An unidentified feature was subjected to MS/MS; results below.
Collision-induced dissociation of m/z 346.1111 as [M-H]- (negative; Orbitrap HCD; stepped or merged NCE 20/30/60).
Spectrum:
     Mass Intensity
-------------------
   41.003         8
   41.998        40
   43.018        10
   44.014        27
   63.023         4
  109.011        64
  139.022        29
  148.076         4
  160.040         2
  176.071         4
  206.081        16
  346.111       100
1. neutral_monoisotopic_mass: 347.1191
2. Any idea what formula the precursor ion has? C18H20NO4S-
3. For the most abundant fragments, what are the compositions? 206.081 C11H12NO3-, 148.076 C9H10NO-, 139.022 C7H7OS-, 109.011 C6H5S-, 44.014 CH2NO-, 43.018 C2H3O-, 41.998 CNO-, 41.003 C2HO-
4. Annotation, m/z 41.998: CNO-
5. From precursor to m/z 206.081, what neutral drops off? C7H8OS
6. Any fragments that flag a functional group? 41.998 = cyanate
7. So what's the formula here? C18H21NO4S
8. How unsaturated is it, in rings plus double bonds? 9
9. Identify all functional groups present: amide, alcohol, methoxy, benzene ring, thiophene
10. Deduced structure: s1c(C(=O)NC(CCO)c2ccc(OC)cc2)cc2c1CCOC2
